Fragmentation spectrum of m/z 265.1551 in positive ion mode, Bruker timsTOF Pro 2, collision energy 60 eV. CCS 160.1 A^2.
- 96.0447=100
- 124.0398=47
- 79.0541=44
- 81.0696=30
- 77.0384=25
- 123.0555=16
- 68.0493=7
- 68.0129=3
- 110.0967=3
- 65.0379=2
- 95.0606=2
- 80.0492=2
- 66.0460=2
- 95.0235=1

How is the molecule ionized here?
[M+H]+
Neutral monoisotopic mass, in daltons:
264.1474
Formula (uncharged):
C14H20N2O3
Identify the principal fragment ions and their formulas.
124.0398 C6H6NO2+; 123.0555 C6H7N2O+; 96.0447 C5H6NO+; 81.0696 C6H9+; 79.0541 C6H7+; 77.0384 C6H5+; 68.0493 C4H6N+; 68.0129 C3H2NO+
What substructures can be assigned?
amide, morpholine
Proposed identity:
9-(2-ethyl-1,3-oxazole-4-carbonyl)-6-oxa-9-azaspiro[4.5]decane
Deduced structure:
CCc1nc(C(=O)N2CCOC3(CCCC3)C2)co1
